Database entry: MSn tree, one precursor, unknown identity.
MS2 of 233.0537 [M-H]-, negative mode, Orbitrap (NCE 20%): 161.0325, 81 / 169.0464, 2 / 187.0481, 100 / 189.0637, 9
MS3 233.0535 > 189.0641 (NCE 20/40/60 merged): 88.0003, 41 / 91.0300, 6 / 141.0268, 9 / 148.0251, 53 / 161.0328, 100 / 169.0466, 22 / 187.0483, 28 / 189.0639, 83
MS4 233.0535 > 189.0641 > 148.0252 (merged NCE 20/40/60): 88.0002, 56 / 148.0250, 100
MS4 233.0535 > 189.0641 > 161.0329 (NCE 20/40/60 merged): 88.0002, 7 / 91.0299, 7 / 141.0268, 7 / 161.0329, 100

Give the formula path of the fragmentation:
C9H8F3N2O2- -(CO2)-> C8H8F3N2- -(C3H5)-> C5H3F3N2-
C9H8F3N2O2- -(CO2)-> C8H8F3N2- -(C2H4)-> C6H4F3N2-
Neutral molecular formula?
C9H9F3N2O2
Structure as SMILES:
OC(=O)C1CCCn2cc(C(F)(F)F)nc21
